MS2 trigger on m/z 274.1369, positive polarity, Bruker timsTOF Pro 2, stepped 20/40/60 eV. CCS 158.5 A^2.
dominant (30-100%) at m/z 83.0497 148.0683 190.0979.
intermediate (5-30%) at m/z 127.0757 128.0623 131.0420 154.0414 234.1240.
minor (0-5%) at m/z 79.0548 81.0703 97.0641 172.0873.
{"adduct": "[M+H]+", "formula": "C12H17F2N3O2", "rdbe": "5", "smiles": "Cc1[nH]nc(C(F)F)c1NC(=O)CC1CCOCC1"}
